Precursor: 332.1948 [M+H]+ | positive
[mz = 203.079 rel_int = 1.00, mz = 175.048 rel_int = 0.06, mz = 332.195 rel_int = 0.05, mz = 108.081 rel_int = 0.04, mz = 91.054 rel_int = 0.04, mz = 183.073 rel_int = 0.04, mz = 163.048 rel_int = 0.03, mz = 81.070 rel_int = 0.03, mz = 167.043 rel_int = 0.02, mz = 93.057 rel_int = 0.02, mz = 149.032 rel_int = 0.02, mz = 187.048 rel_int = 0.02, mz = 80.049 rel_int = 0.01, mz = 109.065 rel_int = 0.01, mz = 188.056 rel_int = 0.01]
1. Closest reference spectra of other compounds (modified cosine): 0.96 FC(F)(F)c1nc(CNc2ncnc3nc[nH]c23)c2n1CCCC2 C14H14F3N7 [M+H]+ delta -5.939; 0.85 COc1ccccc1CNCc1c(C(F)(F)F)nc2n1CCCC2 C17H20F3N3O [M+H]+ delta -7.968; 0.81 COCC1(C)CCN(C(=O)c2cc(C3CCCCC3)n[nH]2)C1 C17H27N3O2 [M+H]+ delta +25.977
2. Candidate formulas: C18H28ClF2N (-0.9 ppm), C16H24F3N3O (+1.1 ppm), C19H23F2N3 (+4.6 ppm); 12 CHNOPSFCl formulas within 5 ppm
3. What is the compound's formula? C16H24F3N3O
4. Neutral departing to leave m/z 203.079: C7H15NO
5. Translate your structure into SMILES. C(F)(F)(F)c1nc(CNC2CCOC(C)(C)C2)c2n1CCCC2
6. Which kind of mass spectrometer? Orbitrap ID-X
7. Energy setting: stepped or merged NCE 20/30/60
